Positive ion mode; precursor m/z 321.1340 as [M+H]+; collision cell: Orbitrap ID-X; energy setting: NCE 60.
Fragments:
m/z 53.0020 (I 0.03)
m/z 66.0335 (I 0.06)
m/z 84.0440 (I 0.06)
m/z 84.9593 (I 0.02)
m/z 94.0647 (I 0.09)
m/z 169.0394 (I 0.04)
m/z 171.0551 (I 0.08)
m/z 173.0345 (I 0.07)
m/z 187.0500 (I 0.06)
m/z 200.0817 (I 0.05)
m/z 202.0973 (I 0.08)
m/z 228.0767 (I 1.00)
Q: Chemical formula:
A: C18H16N4O2
Q: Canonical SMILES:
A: Cn1nc(-c2cccc(NC(=O)Nc3ccccc3)c2)ccc1=O
